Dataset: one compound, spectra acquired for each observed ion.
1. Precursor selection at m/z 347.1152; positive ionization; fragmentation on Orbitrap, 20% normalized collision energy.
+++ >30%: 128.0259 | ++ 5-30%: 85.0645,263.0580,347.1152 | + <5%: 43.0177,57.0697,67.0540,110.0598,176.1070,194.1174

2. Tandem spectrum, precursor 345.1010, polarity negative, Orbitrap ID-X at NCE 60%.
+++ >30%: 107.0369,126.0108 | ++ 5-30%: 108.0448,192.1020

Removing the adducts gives 346.1079 from 347.1152 as [M+H]+, 346.1083 from 345.1010 as [M-H]-.
- Suggest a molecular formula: C18H19ClN2O3
- Formula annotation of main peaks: from the [M-H]- precursor, 108.0448 C6H6NO-
- SMILES: O=C(Nc1ccc(Cl)cc1)Nc1cccc(OCC2CCCO2)c1
